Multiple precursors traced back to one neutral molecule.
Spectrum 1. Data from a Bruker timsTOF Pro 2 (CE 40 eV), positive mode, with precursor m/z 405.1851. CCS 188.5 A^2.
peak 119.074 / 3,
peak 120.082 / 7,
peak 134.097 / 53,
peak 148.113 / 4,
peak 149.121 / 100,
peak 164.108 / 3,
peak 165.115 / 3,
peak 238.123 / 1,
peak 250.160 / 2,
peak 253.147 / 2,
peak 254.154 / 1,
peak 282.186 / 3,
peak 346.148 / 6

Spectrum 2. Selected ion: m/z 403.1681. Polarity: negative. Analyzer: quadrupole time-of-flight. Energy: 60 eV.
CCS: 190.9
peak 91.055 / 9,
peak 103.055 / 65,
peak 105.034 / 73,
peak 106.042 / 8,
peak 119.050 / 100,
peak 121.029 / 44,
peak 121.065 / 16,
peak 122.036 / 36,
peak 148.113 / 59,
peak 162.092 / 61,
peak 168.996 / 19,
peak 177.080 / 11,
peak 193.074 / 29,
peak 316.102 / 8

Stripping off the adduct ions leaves 404.1778 from 405.1851 as [M+H]+; 404.1754 from 403.1681 as [M-H]-.
{"formula": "C21H28N2O4S", "fragments": "from the [M-H]- precursor, 162.092 C10H12NO-; 148.113 C10H14N-; 119.050 C8H7O-; 105.034 C7H5O-; 103.055 C8H7-", "smiles": "CCc1cccc(CC)c1NS(=O)(=O)c1cc(CCNC(C)=O)ccc1OC"}
